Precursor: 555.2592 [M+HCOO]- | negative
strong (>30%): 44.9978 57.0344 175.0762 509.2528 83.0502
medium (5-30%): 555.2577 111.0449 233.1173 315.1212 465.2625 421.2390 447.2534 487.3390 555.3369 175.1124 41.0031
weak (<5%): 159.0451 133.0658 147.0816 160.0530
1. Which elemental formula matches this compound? C30H38O7
2. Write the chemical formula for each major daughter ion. 509.2528 C30H37O7-; 175.0762 C11H11O2-; 83.0502 C5H7O-; 57.0344 C3H5O-; 44.9978 CHO2-
3. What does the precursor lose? CH2O2 (formic acid from the adduct) to 509.2528
4. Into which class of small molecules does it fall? Lipids and lipid-like molecules / Prenol lipids
5. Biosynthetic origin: Terpenoids > Sesquiterpenoids
6. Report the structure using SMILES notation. C1=C(C(C)=O)C2(CC3CC4C(=C)C(=O)OC4CC(C)C13O)C(=O)OC1CC(C)C(CCC(C)=O)=CCC12
7. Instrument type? Orbitrap ID-X, MSn scans merged into one pseudo-MS2
8. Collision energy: stepped or merged NCE 20/30/40/60
